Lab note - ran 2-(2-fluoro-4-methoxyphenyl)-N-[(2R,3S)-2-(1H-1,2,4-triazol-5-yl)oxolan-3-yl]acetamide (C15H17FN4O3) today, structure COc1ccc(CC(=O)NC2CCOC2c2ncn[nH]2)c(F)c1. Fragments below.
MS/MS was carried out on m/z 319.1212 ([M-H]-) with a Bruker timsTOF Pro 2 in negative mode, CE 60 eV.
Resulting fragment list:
**intermediate, 5 to 30%** 81.0334 [C5H5O-] 108.0542 121.0522 [C5H5N4-] 221.0737
**dominant, over 30%** 98.0363 [C3H4N3O-] 106.0423 153.0779 [C6H9N4O-]
